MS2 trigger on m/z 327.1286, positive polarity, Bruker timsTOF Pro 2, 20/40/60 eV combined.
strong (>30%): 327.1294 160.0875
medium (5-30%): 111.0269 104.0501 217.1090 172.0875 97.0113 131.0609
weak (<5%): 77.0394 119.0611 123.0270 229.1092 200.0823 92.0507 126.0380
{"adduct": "[M+H]+", "neutral_mass": "326.1201", "precursor_ion": "C17H19N4OS+", "fragments": "217.1090 C11H13N4O+, 172.0875 C10H10N3+, 160.0875 C9H10N3+, 111.0269 C6H7S+, 97.0113 C5H5S+, 77.0394 C6H5+", "diagnostic_ions": "77.0394 = phenyl", "formula": "C17H18N4OS", "rdbe": "11", "groups": "amide, benzene ring, thiophene", "smiles": "Cc1nc(-c2ccccc2)n(CC(=O)NCCc2cccs2)n1"}
